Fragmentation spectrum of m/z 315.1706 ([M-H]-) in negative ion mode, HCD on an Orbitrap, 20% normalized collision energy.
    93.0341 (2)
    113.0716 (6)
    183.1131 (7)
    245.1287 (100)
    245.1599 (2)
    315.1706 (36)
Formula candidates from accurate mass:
C14H28F3O2P (-0.1 ppm), C13H24F4N2O2 (+1.5 ppm), C16H26F2N2S (-1.9 ppm), C18H24N2O3 (-2.6 ppm); 13 CHNOPSFCl formulas within 5 ppm
Identify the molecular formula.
C18H24N2O3
Fragment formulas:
245.1287 C14H17N2O2-; 183.1131 C9H15N2O2-; 113.0716 C5H9N2O-
What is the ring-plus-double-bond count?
8
Annotation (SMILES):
CCCC(=O)N1CCCC1C(=O)NC1COc2ccccc2C1
